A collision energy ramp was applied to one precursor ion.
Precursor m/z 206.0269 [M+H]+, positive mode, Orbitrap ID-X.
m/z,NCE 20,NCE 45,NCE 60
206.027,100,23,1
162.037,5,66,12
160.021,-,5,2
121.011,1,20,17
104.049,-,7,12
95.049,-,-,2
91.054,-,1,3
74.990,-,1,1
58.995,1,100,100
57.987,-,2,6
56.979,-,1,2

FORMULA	C10H7NO2S
SMILES	O=C(O)c1cnc(-c2ccccc2)s1
